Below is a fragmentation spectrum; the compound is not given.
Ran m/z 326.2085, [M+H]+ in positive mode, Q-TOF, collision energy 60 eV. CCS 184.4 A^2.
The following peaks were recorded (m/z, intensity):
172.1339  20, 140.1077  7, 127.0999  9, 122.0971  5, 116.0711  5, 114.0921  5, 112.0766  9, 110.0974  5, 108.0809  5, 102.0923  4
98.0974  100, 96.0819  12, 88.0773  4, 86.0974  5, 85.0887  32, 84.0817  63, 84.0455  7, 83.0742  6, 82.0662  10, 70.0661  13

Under [M+H]+, neutral M equals 326.2085 - 1.0073 = 325.2012 Da.
My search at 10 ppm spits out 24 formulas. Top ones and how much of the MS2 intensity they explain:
C9H27N9O2S +1.2 ppm, 96%
C16H27N3O4 +3.3 ppm, 99%
C14H24FN7O -4.3 ppm, 97%
C21H27NO2 -9.1 ppm, 99%
The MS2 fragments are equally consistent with C16H27N3O4 and with C21H27NO2; C16H27N3O4 is the formula (+3.3 ppm, RDBE 5).
The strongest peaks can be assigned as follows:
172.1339 C9H18NO2+, loss of C7H10N2O2
127.0999 C7H13NO+, loss of C9H15N2O3
112.0766 C6H10NO+, loss of C10H18N2O3
98.0974 C6H12N+, loss of C10H16N2O4
96.0819 C6H10N+, loss of C10H18N2O4
85.0887 C5H11N+, loss of C11H17N2O4
84.0817 C5H10N+, loss of C11H18N2O4
82.0662 C5H8N+, loss of C11H20N2O4
70.0661 C4H8N+, loss of C12H20N2O4
Structure: COCC1CN(Cc2noc(C3CCOCC3)n2)CC(C)(C)O1 (C16H27N3O4).
